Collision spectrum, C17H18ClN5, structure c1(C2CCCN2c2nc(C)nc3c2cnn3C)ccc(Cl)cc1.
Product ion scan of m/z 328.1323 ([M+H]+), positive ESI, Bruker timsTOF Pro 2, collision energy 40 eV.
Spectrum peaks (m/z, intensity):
Tall (> 30 %): m/z 129.0709 [C10H9+]	130.0785 [C10H10+]	165.0477 [C10H10Cl+]	176.0948	328.1336 [C17H19ClN5+]
Medium (5–30 %): m/z 115.0550 [C9H7+]	125.0163 [C7H6Cl+]	128.0628 [C10H8+]	147.0675	148.0746 [C7H8N4+]	164.0943	188.0942	216.1252 [C11H14N5+]
Short (≤ 5 %): m/z 127.0551 [C10H7+]	137.0164 [C8H6Cl+]	149.0830 [C7H9N4+]
Collision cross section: 174.3
